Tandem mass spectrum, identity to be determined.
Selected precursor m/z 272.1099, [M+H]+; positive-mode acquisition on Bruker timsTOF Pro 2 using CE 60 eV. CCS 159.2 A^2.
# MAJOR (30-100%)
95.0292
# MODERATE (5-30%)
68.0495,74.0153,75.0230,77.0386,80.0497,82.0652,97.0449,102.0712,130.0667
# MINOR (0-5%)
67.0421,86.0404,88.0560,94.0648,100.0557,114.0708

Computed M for [M+H]+: 272.1099 - 1.0073 = 271.1026
Searched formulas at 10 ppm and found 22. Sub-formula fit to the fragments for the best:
C13H15F2NO3 +2.3 ppm, 100%
C13H18FNO2S -5.9 ppm, 100%
C16H14FNO2 +6.5 ppm, 100%
Both C13H15F2NO3 and C16H14FNO2 annotate the same product ions, yet the formula is C13H15F2NO3 (+2.3 ppm, RDBE 6).
Fragment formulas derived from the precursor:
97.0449 C6H6F+, loss of C7H10FNO3
95.0292 C6H4F+, loss of C7H12FNO3
82.0652 C5H8N+, loss of C8H8F2O3
80.0497 C5H6N+, loss of C8H10F2O3
77.0386 C6H5+, loss of C7H11F2NO3; phenyl
75.0230 C6H3+, loss of C7H13F2NO3
74.0153 C6H2+, loss of C7H14F2NO3
Best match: O=C(COc1cccc(F)c1)N1CC(F)CC1CO [C13H15F2NO3]
The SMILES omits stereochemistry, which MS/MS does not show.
